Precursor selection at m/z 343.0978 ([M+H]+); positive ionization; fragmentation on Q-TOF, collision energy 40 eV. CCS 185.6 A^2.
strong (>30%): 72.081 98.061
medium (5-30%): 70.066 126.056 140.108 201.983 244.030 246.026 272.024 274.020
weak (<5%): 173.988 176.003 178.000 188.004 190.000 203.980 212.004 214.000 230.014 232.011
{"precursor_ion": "C16H21Cl2N2O2+", "formula": "C16H20Cl2N2O2", "rdbe": "7", "groups": "amide, lactam, benzene ring, aryl chloride", "smiles": "Cc1c(Cl)cc(NC(=O)C2CCC(=O)N(C(C)C)C2)cc1Cl"}
